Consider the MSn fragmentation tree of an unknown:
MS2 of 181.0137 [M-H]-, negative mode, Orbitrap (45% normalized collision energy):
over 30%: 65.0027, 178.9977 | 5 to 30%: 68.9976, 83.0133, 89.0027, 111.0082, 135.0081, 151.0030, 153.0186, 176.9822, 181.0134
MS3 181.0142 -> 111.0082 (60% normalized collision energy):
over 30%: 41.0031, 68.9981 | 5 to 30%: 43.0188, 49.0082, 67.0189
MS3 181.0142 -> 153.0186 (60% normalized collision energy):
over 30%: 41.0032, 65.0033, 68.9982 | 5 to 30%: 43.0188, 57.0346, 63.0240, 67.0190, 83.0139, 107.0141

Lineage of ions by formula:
C8H5O5- -(CO)-> C7H5O4-
Formula	C8H6O5
Smiles	O=Cc1c(O)cc(O)c(C=O)c1O
Name	2,4,6-Trihydroxyisophthalaldehyde
